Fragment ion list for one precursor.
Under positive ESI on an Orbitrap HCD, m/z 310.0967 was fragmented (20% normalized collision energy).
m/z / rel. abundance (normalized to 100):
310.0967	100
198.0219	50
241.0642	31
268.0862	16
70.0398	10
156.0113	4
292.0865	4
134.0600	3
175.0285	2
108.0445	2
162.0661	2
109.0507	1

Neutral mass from [M+H]+: 310.0967 - 1.0073 = 309.0894 Da.
Taking C12H15N5O3S from the 24 candidates at 5 ppm (-0.4 ppm error, RDBE 8).
Identify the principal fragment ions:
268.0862 C10H14N5O2S+, loss of ketene (C2H2O)
241.0642 C10H13N2O3S+, loss of C2H3N3
198.0219 C8H8NO3S+, loss of C4H8N4
156.0113 C6H6NO2S+, loss of C6H10N4O
70.0398 C2H4N3+, loss of C10H12N2O3S
Bond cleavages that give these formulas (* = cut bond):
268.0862 *Nc1ccc(S(=O)(=O)NCCn2cncn2)cc1
241.0642 *CCNS(=O)(=O)c1ccc(NC(C)=O)cc1
198.0219 *S(=O)(=O)c1ccc(NC(C)=O)cc1
70.0398 *n1cncn1
These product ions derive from C(C)(=O)Nc1ccc(S(=O)(=O)NCCn2cncn2)cc1, molecular formula C12H15N5O3S.
